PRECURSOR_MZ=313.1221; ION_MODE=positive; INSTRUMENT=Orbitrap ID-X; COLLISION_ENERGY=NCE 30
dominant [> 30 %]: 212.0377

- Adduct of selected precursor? [M+H]+
- Calculate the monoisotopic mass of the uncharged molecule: 312.1144
- Which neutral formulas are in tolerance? C14H20N2O4S (+1.4 ppm), C14H18ClFN4O (-1.6 ppm), C7H17F5N6S (-2.3 ppm), C15H16N6S (-2.9 ppm), C11H18F6O3 (-3.8 ppm); 29 CHNOPSFCl formulas within 5 ppm
- Which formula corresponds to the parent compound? C14H20N2O4S
- Precursor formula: C14H21N2O4S+
- Give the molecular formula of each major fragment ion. 212.0377 C9H10NO3S+
- What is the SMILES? Cc1cc(S(N)(=O)=O)cc(C(=O)NCC2CCCO2)c1C
